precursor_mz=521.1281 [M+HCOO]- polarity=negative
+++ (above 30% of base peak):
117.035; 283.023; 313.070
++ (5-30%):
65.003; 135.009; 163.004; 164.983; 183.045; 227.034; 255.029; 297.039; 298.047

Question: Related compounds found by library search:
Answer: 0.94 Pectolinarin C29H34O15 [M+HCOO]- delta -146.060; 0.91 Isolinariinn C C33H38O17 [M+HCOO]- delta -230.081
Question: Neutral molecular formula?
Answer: C23H24O11
Question: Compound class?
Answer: Flavonoid glycosides
Question: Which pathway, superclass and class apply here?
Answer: Shikimates and Phenylpropanoids > Flavonoids
Question: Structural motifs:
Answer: phenol, alcohol, methoxy, glycoside, benzene ring
Question: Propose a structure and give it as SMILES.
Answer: COc1cc2oc(-c3ccc(OC4OC(CO)C(O)C(O)C4O)cc3)cc(=O)c2c(O)c1OC
Question: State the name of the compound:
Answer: Cirsimarin
Question: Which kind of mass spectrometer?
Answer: Orbitrap ID-X, MSn scans merged into one pseudo-MS2
Question: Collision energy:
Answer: stepped or merged NCE 15/20/40/60
